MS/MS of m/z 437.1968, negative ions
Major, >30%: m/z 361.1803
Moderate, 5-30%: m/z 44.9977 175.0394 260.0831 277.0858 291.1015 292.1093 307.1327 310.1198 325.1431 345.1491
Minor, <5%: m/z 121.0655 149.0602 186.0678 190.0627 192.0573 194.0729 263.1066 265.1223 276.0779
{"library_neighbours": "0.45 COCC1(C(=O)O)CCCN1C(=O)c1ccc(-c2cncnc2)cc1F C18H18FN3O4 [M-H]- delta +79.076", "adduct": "[M+HCOO]-", "candidate_formulas": "C17H30ClFN4O3 (-1.1 ppm), C16H22F2N10 (-2.8 ppm), C22H29FO5 (-3.3 ppm), C18H30F6S (+3.5 ppm), C13H31F2N4O5P (-3.6 ppm); 39 CHNOPSFCl formulas within 5 ppm", "formula": "C22H29FO5", "smiles": "CC1CC2C3CCC4=CC(=O)C=CC4(C)C3(F)C(O)CC2(C)C1(O)C(=O)CO", "instrument": "Orbitrap ID-X, MSn scans merged into one pseudo-MS2", "collision_energy": "NCE 20/30/40/60 merged"}
